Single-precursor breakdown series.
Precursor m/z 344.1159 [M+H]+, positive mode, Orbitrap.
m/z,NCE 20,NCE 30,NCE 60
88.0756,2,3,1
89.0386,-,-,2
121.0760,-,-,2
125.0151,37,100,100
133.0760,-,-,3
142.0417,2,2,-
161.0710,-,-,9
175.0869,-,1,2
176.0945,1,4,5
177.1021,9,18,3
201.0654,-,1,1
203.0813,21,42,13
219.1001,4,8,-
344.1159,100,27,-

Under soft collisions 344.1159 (C18H19ClN3O2+) leads; under hard collisions 125.0151 (C7H6Cl+) leads.
- Can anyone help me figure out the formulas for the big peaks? 203.0813 C11H11N2O2+, 177.1021 C10H13N2O+, 125.0151 C7H6Cl+
- What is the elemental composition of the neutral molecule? C18H18ClN3O2
- Structure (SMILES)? CN1C(=O)CCc2cc(NC(=O)NCc3ccc(Cl)cc3)ccc21
